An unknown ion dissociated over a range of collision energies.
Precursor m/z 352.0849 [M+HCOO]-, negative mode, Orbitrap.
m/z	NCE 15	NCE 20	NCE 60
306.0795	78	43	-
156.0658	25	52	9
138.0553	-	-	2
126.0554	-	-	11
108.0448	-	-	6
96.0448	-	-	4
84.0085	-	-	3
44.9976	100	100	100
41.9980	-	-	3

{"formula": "C15H17NO4S", "smiles": "O=C(NCC(O)c1ccc(-c2cccs2)o1)C1CCOC1", "name": "N-{2-hydroxy-2-[5-(thiophen-2-yl)furan-2-yl]ethyl}oxolane-3-carboxamide"}
